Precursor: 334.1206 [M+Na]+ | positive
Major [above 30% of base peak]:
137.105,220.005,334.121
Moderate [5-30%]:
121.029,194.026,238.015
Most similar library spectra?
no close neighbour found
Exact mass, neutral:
311.1304
Neutral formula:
C14H21N3O3S
Determine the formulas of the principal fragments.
220.005 C8H7NNaO3S+; 137.105 C6H14N2Na+
How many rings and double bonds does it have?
6
SMILES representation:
Cc1ccc(S(=O)(=O)NC(=O)NN2CCCCCC2)cc1
Name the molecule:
tolazamide
Instrument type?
Orbitrap ID-X
CE:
NCE 20
